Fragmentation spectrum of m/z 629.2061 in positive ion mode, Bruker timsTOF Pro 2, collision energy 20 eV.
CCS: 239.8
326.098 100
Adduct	[2M+Na]+
Formula	C14H16F3NO3
